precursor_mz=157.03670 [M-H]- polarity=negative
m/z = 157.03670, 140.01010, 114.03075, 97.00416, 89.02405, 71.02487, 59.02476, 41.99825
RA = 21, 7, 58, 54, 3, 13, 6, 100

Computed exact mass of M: 158.0440. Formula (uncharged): C4H6N4O3. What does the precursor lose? CHNO (isocyanic acid) to 114.03075. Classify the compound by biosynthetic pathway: Alkaloids; Pseudoalkaloids; Purine alkaloids. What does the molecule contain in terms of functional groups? imide; urea. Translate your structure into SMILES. NC(=O)NC1NC(=O)NC1=O. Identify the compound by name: allantoin. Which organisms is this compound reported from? Aristolochia mollissima, Aristolochia kaempferi and 34 more. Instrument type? Orbitrap ID-X, MSn scans merged into one pseudo-MS2. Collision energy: NCE 15/20/40/60 merged.
